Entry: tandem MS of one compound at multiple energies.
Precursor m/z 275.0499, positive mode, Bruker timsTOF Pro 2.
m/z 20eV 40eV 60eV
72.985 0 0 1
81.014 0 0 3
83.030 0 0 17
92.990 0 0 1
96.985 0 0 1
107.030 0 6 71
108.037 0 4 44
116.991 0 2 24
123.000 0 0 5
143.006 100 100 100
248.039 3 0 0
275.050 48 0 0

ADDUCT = [M+H]+
FRAGMENTS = 143.006 C7H5ClF+, 108.037 C7H5F+, 107.030 C7H4F+
FORMULA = C13H8ClFN4
SMILES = n12ccn(Cc3cc(F)ccc3Cl)c1c(C#N)cn2
